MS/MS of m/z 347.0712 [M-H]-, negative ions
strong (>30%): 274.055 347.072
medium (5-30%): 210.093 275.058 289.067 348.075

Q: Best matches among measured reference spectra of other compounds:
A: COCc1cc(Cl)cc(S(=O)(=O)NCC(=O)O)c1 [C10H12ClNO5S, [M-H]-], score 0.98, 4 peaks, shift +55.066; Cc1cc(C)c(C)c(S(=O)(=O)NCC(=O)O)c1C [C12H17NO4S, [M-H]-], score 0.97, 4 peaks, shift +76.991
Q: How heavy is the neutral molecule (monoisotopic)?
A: 348.0780
Q: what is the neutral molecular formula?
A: C16H16N2O5S
Q: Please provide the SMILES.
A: Cc1ccccc1C(=O)Nc1cccc(S(=O)(=O)NCC(=O)O)c1
Q: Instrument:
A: Bruker timsTOF Pro 2
Q: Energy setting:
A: 20 eV
Q: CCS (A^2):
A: 176.5
